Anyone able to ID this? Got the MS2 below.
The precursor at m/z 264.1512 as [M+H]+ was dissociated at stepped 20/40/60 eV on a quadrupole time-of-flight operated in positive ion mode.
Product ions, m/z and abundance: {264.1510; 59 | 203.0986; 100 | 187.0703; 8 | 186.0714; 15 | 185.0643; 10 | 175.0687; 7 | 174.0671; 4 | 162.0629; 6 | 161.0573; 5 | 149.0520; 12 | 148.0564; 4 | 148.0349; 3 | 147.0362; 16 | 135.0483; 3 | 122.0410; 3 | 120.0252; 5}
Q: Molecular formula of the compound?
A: C14H18FN3O
Q: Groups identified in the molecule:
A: alcohol, secondary amine, aniline nitrogen, nitrile, benzene ring, piperidine, aryl fluoride
Q: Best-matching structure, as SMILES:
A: C1CN(c2ccc(F)cc2C#N)CCC1NCCO
